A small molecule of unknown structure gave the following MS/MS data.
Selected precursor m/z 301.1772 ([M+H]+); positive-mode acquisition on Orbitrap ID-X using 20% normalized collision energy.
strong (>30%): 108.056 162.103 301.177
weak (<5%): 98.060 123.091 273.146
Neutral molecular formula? C15H20N6O
Report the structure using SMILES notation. CCOc1cc(NC2CCN(c3cnccn3)CC2)ncn1
